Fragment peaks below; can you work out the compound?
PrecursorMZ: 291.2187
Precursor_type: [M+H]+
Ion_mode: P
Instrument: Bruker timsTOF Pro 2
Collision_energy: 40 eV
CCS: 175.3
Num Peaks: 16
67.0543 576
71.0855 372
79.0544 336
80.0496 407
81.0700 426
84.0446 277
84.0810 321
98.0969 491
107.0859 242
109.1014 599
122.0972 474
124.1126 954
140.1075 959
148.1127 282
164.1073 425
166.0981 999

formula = C16H26N4O
smiles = C(CC(C)C)n1cc(C(=O)N2CCC3CCCCC32)nn1
